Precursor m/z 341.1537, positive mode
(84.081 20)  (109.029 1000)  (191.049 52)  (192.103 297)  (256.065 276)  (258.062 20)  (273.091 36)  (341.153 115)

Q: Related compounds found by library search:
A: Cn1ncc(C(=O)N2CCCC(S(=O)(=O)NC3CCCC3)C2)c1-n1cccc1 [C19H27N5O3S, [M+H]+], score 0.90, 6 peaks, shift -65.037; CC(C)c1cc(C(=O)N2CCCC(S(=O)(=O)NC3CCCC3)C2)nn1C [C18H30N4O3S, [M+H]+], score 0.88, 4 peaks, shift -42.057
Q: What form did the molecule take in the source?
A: [M+H]+
Q: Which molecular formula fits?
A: C16H24N2O4S
Q: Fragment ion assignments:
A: 273.091 C11H17N2O4S+; 256.065 C11H14NO4S+; 192.103 C11H14NO2+; 109.029 C6H5O2+
Q: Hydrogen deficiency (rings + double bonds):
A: 6
Q: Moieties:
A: amide, sulfonamide, piperidine, furan
Q: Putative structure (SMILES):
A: Cc1ccc(C(=O)N2CCCC(S(=O)(=O)NC3CCCC3)C2)o1
Q: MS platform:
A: Bruker timsTOF Pro 2
Q: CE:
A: stepped 20/40/60 eV
Q: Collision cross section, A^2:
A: 178.8
